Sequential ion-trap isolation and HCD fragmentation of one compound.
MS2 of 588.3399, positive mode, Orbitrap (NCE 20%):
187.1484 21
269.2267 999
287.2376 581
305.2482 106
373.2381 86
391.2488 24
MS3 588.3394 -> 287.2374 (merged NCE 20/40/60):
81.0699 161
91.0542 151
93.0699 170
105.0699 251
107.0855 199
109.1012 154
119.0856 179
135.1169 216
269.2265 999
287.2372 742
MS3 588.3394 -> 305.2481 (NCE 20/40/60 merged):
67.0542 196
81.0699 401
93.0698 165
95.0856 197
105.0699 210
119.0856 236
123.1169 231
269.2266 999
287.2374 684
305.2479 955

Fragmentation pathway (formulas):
C29H50NO11+ -(C9H19NO10)-> C20H31O+
C29H50NO11+ -(C9H17NO9)-> C20H33O2+
Q: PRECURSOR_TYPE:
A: [M+NH4]+
Q: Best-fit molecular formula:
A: C29H46O11
Q: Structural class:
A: Prenol lipids / Terpene glycosides
Q: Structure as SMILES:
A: C=C1C(OC2OC(CO)C(O)C(O)C2O)CC2C(C)(C)C(O)CCC2(C)C1CCC(C)=CCOC(=O)CC(=O)O
